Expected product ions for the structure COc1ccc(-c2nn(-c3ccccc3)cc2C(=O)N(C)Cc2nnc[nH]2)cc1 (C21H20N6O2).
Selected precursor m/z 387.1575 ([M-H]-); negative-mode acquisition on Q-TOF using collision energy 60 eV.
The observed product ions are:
[116.051, 31] / [118.030, 22] / [143.062, 10] / [157.040, 6] / [233.072, 25] / [234.080, 100]
[249.103, 13]
CCS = 201.8
